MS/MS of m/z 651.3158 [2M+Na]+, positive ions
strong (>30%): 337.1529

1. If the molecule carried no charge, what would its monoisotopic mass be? 314.1630
2. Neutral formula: C18H22N2O3
3. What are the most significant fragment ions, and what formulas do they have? 337.1529 C18H22N2NaO3+
4. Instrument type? Bruker timsTOF Pro 2
5. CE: 40 eV
6. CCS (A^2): 249.9
